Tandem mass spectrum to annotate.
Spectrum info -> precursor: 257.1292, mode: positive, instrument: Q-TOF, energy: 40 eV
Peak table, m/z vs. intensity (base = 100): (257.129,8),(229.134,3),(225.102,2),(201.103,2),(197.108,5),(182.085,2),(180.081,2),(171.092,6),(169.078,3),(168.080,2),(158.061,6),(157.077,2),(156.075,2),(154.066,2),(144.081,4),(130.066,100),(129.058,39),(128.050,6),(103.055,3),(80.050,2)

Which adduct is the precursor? [M+H]+. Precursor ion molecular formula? C15H17N2O2+. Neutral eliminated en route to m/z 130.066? C6H9NO2. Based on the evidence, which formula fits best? C15H16N2O2. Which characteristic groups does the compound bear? amide, methoxy, benzene ring, pyridine, pyrrolidine. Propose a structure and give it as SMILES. C1(OC)CCN(C(=O)c2ccnc3ccccc23)C1.
